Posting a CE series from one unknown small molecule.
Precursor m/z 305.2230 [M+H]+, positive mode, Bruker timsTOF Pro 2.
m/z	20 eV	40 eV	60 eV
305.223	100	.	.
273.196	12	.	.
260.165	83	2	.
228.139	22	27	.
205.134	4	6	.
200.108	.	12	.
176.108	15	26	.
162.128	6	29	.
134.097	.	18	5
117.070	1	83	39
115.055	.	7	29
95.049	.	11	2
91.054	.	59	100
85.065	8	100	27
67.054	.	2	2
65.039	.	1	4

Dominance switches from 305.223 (C18H29N2O2+) to 91.054 (C7H7+) across the collision energy range.
Question: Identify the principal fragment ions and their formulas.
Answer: 273.196 C17H25N2O+, 260.165 C16H22NO2+, 228.139 C15H18NO+, 200.108 C13H14NO+, 176.108 C11H14NO+, 162.128 C11H16N+, 134.097 C9H12N+, 117.070 C9H9+
Question: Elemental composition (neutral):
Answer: C18H28N2O2
Question: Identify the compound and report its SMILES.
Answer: COC1(CC(=O)NC(Cc2ccccc2)CN(C)C)CCC1
